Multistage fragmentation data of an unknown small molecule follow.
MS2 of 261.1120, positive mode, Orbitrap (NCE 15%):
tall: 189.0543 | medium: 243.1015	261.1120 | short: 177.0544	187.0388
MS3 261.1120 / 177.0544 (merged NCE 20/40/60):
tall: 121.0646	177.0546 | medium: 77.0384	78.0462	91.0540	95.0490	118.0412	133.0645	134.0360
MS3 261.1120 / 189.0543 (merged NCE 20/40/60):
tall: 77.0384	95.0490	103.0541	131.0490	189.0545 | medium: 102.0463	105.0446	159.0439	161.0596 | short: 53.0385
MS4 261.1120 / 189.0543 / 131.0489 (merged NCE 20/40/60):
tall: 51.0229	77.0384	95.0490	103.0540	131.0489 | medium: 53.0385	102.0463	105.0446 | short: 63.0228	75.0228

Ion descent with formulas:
C15H17O4+, minus C5H8O gives C10H9O3+
C15H17O4+, minus C4H8O gives C11H9O3+, minus C2H2O2 gives C9H7O+
1. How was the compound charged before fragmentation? [M+H]+
2. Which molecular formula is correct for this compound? C15H16O4
3. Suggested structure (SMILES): COc1ccc2ccc(=O)oc2c1CC1OC1(C)C
4. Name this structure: Meranzin
